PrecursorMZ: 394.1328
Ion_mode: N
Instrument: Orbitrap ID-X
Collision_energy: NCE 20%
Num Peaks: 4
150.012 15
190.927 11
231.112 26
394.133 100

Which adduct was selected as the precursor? [M-H]-
Theoretical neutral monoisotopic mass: 395.1416
Proposed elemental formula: C20H21N5O2S
How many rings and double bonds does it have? 13
Functional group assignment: amide, benzene ring, pyridine, piperidine, thiazole
Structure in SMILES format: O=C(CNC(=O)c1ccccc1)NC1CCN(c2nc3cccnc3s2)CC1
